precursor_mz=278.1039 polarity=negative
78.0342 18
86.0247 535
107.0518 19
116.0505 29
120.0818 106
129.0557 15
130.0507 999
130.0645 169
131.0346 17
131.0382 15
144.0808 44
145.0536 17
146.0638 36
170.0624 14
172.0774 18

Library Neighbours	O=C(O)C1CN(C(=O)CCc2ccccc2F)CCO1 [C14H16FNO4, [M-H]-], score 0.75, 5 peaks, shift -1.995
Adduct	[M-H]-
Neutral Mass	279.1107
Formula	C14H17NO5
Precursor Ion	C14H16NO5-
Groups	carboxylic acid; amide; benzene ring
Smiles	Cc1cc(C)c(NC(=O)C2COCCO2)cc1C(=O)O
Instrument	Bruker timsTOF Pro 2
Collision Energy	60 eV
Ccs	173.9
